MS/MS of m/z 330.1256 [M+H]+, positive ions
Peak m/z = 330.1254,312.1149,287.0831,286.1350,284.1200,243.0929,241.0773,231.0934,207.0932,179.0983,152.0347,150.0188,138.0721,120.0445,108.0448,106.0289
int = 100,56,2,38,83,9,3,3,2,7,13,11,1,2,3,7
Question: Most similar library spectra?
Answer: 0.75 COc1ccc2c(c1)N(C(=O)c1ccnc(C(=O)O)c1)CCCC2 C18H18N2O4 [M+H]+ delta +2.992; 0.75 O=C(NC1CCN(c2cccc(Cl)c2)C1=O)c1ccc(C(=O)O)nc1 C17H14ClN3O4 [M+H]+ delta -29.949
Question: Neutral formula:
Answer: C17H16FN3O3
Question: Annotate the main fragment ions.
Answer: 312.1149 C17H15FN3O2+; 286.1350 C16H17FN3O+; 284.1200 C16H15FN3O+; 241.0773 C14H10FN2O+; 179.0983 C10H12FN2+; 152.0347 C7H6NO3+; 150.0188 C7H4NO3+; 106.0289 C6H4NO+
Question: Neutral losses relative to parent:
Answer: H2O (water) to 312.1149; CO2 (carbon dioxide) to 286.1350; CH2O2 (formic acid (or H2O + CO)) to 284.1200
Question: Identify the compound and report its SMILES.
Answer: c1cc(C(=O)O)ncc1C(=O)N1CCN(c2cccc(F)c2)CC1
Question: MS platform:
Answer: Bruker timsTOF Pro 2
Question: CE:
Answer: 20 eV
Question: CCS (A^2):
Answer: 178.7
